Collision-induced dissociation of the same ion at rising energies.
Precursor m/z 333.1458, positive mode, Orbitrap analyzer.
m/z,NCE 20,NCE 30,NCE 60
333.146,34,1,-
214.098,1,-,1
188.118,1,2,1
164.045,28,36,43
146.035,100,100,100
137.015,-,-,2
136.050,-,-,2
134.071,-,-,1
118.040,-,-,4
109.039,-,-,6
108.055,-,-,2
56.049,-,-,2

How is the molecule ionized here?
[M+H]+
Label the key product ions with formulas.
146.035 C7H4N3O+
Assigned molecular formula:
C18H16N6O
Please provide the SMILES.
Cc1cc(C)n(-c2cccc(NC(=O)c3cnn4cccnc34)c2)n1
